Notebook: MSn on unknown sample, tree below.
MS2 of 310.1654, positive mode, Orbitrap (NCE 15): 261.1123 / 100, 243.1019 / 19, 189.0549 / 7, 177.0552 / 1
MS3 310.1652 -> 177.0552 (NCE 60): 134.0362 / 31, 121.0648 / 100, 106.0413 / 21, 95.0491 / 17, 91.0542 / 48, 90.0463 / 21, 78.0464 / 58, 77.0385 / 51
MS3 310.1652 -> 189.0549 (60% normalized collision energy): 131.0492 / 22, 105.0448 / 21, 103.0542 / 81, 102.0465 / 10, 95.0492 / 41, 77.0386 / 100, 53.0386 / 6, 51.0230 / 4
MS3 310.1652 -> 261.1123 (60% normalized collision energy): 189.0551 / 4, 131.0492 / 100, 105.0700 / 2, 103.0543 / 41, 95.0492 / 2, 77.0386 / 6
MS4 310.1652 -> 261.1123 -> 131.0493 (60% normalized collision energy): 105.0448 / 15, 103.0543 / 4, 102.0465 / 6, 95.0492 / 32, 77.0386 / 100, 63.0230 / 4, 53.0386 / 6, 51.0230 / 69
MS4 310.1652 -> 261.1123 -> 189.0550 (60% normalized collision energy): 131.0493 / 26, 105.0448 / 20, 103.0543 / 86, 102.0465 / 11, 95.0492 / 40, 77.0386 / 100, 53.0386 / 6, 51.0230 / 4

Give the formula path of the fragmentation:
C16H24NO5+ -(C6H15NO2)-> C10H9O3+
C16H24NO5+ -(C5H15NO2)-> C11H9O3+
C16H24NO5+ -(CH7NO)-> C15H17O4+ -(C6H10O3)-> C9H7O+
C16H24NO5+ -(CH7NO)-> C15H17O4+ -(C4H8O)-> C11H9O3+
ADDUCT	[M+NH4]+
FORMULA	C16H20O5
SMILES	COc1ccc2ccc(=O)oc2c1CC(O)C(C)(C)OC
NAME	8-(2-hydroxy-3-methoxy-3-methylbutyl)-7-methoxychromen-2-one
REPORTED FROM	Murraya paniculata
